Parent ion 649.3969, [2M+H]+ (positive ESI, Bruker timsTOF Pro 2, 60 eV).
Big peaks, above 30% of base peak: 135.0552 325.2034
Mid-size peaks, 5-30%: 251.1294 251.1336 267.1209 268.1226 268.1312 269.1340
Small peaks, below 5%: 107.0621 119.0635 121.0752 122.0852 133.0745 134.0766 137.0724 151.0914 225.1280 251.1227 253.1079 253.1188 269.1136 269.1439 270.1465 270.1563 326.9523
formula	C19H24N4O
name	5-(4-tert-butyl-1,2,3,4-tetrahydroquinoxaline-1-carbonyl)-N-methylpyridin-2-amine
smiles	CNc1ccc(C(=O)N2CCN(C(C)(C)C)c3ccccc32)cn1
